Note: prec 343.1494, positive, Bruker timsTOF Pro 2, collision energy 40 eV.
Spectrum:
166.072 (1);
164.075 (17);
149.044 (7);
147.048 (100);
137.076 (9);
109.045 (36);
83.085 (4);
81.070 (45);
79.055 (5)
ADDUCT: [M+H]+
FRAGMENTS: 164.075 C6H14NO2S+; 147.048 C6H11O2S+; 137.076 C9H10F+; 109.045 C7H6F+; 81.070 C6H9+
DIAGNOSTIC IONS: 109.045 = fluorobenzyl
FORMULA: C16H23FN2O3S
GROUPS: urea; benzene ring; aryl fluoride
SMILES: CC(Cc1ccc(F)cc1)NC(=O)NCC1CCS(=O)(=O)CC1
